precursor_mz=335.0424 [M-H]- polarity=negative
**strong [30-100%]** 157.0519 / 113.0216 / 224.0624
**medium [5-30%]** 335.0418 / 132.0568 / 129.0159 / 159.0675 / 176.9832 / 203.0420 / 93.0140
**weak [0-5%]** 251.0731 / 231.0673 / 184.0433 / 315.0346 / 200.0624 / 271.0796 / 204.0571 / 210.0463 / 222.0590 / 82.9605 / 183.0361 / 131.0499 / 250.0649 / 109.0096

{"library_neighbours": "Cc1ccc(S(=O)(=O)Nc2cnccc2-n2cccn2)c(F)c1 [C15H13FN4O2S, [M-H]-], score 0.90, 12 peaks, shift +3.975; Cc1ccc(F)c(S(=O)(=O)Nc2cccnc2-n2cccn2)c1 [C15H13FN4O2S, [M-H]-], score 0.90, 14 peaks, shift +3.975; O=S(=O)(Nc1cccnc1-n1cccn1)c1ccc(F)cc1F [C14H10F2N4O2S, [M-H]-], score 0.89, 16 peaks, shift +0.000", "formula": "C14H10F2N4O2S", "smiles": "N(c1cnccc1-n1cccn1)S(=O)(=O)c1cccc(F)c1F", "instrument": "Bruker timsTOF Pro 2", "collision_energy": "40 eV", "ccs": "165.6"}
